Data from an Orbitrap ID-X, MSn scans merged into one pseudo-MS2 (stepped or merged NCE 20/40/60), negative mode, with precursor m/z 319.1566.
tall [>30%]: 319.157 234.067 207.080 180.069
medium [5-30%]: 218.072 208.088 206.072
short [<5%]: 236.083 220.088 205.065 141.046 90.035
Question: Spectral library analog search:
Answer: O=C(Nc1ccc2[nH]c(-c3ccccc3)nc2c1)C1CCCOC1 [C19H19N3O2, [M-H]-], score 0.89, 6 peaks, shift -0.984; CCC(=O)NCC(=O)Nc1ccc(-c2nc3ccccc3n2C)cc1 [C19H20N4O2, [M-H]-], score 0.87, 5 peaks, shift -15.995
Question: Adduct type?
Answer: [M-H]-
Question: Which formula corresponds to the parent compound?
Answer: C19H20N4O
Question: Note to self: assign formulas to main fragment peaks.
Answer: 234.067 C14H8N3O-; 218.072 C14H8N3-; 208.088 C13H10N3-; 207.080 C13H9N3-; 206.072 C13H8N3-
Question: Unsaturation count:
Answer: 12
Question: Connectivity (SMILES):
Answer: CN1CCCC1C(=O)Nc1ccc(-c2nc3ccccc3[nH]2)cc1
